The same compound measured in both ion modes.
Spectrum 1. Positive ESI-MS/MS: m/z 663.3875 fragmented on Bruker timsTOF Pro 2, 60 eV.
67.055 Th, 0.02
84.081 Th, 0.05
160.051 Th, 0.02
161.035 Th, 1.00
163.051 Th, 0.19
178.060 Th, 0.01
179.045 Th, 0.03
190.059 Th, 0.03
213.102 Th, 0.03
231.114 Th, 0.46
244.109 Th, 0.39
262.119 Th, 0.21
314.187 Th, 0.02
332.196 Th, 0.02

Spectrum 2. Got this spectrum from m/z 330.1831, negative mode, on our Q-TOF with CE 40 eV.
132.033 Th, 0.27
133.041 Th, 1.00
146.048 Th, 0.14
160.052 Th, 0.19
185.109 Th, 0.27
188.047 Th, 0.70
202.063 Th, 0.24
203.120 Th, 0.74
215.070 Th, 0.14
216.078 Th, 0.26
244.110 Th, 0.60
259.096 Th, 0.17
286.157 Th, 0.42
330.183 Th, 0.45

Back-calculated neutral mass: 331.1901 from 663.3875 as [2M+H]+; 331.1904 from 330.1831 as [M-H]-.
- Top-ranked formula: C18H25N3O3
- Which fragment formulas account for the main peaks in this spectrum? from the [M-H]- precursor, 286.157 C16H20N3O2-, 244.110 C13H14N3O2-, 203.120 C12H15N2O-, 188.047 C9H6N3O2-, 133.041 C7H5N2O-
- SMILES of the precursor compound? CC(C)(C)Cn1c(=O)[nH]c2cccc(C(=O)NCC3CC(O)C3)c21
